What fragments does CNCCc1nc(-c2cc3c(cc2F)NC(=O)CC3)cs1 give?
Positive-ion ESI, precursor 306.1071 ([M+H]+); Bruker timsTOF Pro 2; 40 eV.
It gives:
dominant: [263.065 [C13H12FN2OS+]]
intermediate: [178.067, 180.028, 202.032, 209.055, 221.055 [C11H10FN2S+], 222.038, 265.064]
minor: [174.038, 189.059, 205.078, 207.039 [C10H8FN2S+], 243.059 [C13H11N2OS+]]
CCS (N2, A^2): 174.0
